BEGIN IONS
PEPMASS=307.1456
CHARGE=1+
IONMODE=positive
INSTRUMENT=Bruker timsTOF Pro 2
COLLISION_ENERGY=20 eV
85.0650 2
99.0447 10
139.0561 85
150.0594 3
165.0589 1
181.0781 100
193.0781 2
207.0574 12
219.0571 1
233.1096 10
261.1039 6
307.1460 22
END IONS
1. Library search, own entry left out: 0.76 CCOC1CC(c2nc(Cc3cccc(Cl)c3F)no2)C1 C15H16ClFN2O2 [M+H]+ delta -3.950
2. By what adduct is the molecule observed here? [M+H]+
3. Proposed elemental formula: C16H19FN2O3
4. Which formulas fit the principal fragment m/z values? 261.1039 C14H14FN2O2+, 233.1096 C13H14FN2O+, 207.0574 C10H8FN2O2+, 181.0781 C9H10FN2O+, 150.0594 C8H7FN2+, 139.0561 C8H8FO+
5. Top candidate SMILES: COc1ccc(Cc2noc(C3CC(OCC)C3)n2)cc1F
